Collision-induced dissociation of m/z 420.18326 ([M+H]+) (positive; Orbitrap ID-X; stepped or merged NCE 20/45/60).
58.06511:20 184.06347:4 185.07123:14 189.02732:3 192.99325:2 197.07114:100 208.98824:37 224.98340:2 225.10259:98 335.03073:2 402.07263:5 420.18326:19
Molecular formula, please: C25H26ClN3O. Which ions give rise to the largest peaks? 58.06511 C3H8N+. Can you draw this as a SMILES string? O=c1c2cccn2c2ccccc2n1CCCN1CCC(c2ccc(Cl)cc2)CC1.
